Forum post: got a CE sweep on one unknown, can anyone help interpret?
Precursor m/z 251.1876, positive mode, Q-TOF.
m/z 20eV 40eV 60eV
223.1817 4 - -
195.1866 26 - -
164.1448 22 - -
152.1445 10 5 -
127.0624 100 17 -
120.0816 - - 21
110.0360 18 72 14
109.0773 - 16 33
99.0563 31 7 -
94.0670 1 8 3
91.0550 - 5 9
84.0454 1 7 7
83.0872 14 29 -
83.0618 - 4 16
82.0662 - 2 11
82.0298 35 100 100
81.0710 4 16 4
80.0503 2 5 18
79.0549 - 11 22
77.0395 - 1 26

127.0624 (C4H7N4O+) rules the low-energy spectrum, and 82.0298 (C4H4NO+) rules the high-energy one.
Anyone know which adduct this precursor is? [M+H]+. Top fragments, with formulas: 127.0624 C4H7N4O+, 120.0816 C8H10N+, 110.0360 C4H4N3O+, 83.0872 C6H11+, 82.0662 C5H8N+, 82.0298 C4H4NO+, 81.0710 C6H9+, 80.0503 C5H6N+. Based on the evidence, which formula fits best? C13H22N4O. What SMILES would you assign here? CCCCC1CCCC1NC(=O)c1cn(C)nn1.
